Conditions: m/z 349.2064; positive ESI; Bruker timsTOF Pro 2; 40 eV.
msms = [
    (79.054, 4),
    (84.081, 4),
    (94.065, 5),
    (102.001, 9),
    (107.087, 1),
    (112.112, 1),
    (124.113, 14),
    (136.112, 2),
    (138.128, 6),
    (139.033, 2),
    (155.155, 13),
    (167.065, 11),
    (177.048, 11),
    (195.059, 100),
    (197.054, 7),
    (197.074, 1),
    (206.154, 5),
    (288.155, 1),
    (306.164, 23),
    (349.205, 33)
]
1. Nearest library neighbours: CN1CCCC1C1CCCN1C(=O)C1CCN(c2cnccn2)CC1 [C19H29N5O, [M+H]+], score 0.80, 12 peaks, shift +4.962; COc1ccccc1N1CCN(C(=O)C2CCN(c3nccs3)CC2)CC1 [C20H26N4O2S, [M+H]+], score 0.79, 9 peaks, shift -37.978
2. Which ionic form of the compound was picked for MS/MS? [M+H]+
3. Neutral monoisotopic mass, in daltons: 348.1984
4. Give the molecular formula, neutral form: C18H28N4OS
5. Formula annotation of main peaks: 306.164 C16H24N3OS+, 195.059 C9H11N2OS+, 124.113 C8H14N+
6. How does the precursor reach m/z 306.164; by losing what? C2H5N
7. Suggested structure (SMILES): CN1CCCC1C1CCCN1C(=O)C1CCCN(c2nccs2)C1
